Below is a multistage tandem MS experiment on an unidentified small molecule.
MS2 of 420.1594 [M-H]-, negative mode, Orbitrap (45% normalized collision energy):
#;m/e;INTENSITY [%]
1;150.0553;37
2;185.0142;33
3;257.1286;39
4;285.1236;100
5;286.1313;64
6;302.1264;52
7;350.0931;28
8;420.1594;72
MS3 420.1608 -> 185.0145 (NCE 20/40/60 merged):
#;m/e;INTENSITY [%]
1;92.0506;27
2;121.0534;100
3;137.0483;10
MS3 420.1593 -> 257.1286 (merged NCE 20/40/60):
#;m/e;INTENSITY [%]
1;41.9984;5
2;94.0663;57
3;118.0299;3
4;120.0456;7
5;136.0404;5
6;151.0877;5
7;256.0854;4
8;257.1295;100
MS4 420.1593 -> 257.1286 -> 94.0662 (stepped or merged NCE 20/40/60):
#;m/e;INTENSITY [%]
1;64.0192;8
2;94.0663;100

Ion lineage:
C20H26N3O5S- -(C13H19N2O2)-> C7H7NO3S-
C20H26N3O5S- -(C5H9NO3S)-> C15H17N2O2- -(C9H9NO2)-> C6H8N-
formula: C20H27N3O5S
smiles: COc1ccc(OC)c(CNC(=O)c2[nH]c(C)c(S(=O)(=O)N3CCCC3)c2C)c1
name: N-[(2,5-DIMETHOXYPHENYL)METHYL]-3,5-DIMETHYL-4-(PYRROLIDINE-1-SULFONYL)-1H-PYRROLE-2-CARBOXAMIDE
